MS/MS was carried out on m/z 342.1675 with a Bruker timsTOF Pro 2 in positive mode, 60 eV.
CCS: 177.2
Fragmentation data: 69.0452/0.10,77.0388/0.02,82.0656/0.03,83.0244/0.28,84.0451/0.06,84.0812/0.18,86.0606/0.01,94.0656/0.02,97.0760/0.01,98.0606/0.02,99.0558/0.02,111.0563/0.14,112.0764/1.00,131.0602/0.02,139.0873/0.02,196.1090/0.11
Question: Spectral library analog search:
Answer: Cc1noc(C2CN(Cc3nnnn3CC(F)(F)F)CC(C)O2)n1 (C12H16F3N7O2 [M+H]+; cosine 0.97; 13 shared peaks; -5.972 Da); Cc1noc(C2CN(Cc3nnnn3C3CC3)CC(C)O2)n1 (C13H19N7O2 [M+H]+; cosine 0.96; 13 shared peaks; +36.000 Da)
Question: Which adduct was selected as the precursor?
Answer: [M+H]+
Question: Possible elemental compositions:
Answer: C16H19N7O2 (+0.6 ppm), C13H23ClF3N5 (+2.4 ppm), C18H25F2NOS (-6.6 ppm); 42 CHNOPSFCl formulas within 10 ppm
Question: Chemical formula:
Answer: C16H19N7O2
Question: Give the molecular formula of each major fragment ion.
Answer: 112.0764 C6H10NO+; 84.0812 C5H10N+; 83.0244 C3H3N2O+
Question: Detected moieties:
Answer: tertiary amine, benzene ring, morpholine
Question: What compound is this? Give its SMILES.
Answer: Cc1noc(C2CN(Cc3nnnn3-c3ccccc3)CC(C)O2)n1
